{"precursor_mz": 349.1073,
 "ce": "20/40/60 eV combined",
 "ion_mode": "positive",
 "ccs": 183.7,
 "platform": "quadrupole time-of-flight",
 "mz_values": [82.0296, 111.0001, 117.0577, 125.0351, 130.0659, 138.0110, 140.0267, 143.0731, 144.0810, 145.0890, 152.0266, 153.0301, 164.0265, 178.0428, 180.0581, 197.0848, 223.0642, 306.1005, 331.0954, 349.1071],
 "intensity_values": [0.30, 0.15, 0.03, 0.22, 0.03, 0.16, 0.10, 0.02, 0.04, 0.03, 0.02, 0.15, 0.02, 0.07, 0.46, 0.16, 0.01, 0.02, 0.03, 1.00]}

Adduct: [M+H]+
Formula: C16H17ClN4O3
Groups: amide, aniline nitrogen, benzene ring, pyrrolidine, pyrimidine, aryl chloride
Smiles: N1(c2cccc(Cl)c2)CCC(NC(=O)Cn2ccc(=O)[nH]c2=O)C1
